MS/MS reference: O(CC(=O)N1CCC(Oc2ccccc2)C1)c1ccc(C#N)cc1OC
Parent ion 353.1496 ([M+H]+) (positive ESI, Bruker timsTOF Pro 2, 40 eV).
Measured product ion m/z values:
strong (>30%): 112.076 [C6H10NO+] 147.032 [C8H5NO2+]
medium (5-30%): 68.050 [C4H6N+] 69.058 [C4H7N+] 70.066 [C4H8N+] 83.074 [C5H9N+] 104.063 [C8H8+] 111.068 [C6H9NO+] 120.057 [C8H8O+] 146.024 [C8H4NO2+] 162.056 [C9H8NO2+] 176.108 [C11H14NO+]
Collision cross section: 190.8
